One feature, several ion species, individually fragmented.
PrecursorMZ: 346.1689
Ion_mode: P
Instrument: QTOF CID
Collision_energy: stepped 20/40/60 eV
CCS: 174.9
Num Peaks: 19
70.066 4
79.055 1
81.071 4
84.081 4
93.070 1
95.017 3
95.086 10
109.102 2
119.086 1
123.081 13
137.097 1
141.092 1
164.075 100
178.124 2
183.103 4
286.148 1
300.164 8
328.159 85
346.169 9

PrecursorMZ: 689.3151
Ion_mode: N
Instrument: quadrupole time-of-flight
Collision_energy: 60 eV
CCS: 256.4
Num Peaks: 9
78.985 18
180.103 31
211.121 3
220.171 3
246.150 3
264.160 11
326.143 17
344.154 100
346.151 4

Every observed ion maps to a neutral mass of 345.1616 from 346.1689 as [M+H]+, 345.1612 from 689.3151 as [2M-H]-.
Question: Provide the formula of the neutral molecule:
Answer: C16H27NO5S
Question: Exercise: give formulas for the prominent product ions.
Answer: from the [M+H]+ precursor, 328.159 C16H26NO4S+, 300.164 C15H26NO3S+, 164.075 C6H14NO2S+, 123.081 C8H11O+, 95.086 C7H11+
Question: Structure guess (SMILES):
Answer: CS(=O)(=O)CC1CCCN1C(=O)CC1(CC(=O)O)CCCCC1
